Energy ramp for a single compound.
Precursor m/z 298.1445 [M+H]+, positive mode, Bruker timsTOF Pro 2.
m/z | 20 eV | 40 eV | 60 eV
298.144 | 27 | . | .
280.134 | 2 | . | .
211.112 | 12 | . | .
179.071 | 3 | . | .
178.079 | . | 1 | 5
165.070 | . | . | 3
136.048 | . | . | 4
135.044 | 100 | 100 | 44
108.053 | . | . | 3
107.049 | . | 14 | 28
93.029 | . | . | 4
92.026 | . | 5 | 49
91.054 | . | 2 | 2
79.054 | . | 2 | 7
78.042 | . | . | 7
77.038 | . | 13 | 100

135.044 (C8H7O2+) dominates at low energy and 77.038 (C6H5+) at high energy.
Fragments	135.044 C8H7O2+, 107.049 C7H7O+, 92.026 C6H4O+, 77.038 C6H5+
Formula	C18H19NO3
Smiles	COc1ccc(C(=O)N2CCOC(c3ccccc3)C2)cc1
